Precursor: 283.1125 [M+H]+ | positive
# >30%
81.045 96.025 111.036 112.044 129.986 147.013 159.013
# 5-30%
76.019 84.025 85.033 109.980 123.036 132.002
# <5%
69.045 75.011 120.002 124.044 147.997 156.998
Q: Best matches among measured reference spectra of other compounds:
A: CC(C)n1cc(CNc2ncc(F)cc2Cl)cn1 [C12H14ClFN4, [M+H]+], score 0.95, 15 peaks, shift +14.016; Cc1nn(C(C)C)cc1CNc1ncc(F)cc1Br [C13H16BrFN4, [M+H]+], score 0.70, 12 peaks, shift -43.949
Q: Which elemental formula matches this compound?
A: C13H16ClFN4
Q: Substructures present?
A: pyridine; pyrazole; aryl fluoride; aryl chloride
Q: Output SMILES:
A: n1cc(F)cc(Cl)c1NCc1cnn(C(C)(C)C)c1
Q: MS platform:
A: Bruker timsTOF Pro 2
Q: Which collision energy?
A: 60 eV
Q: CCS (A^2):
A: 166.5
